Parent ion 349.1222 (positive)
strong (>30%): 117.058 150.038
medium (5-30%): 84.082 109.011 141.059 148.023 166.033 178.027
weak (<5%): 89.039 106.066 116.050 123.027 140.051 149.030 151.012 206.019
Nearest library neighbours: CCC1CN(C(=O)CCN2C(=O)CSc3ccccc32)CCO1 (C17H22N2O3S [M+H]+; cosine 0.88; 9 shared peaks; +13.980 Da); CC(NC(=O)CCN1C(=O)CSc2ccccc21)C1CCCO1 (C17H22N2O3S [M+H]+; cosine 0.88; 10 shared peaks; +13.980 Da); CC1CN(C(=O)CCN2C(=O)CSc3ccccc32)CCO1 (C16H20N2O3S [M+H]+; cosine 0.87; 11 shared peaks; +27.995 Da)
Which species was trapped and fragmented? [M+H]+
Anyone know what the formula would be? C17H20N2O4S
For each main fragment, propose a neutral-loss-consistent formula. 166.033 C8H8NOS+, 150.038 C8H8NS+, 149.030 C8H7NS+, 148.023 C8H6NS+, 117.058 C8H7N+, 109.011 C6H5S+, 106.066 C7H8N+, 84.082 C5H10N+
Top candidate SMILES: O=C(O)C1CCCCN1C(=O)CCN1C(=O)CSc2ccccc21
MS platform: Bruker timsTOF Pro 2
CE: 60 eV
CCS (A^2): 179.9
